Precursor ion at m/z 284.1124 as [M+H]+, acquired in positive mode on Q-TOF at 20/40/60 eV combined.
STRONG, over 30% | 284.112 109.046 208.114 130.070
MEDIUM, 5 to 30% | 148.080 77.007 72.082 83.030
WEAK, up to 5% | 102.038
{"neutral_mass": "283.1042", "formula": "C14H18FNO2S", "precursor_ion": "C14H19FNO2S+", "fragments": "208.114 C12H15FNO+; 148.080 C6H14NOS+; 130.070 C6H12NS+; 109.046 C7H6F+; 102.038 C4H8NS+; 77.007 C2H5OS+; 72.082 C4H10N+", "smiles": "CC1(C)CN(C(=O)Cc2cccc(F)c2)CCS1=O"}
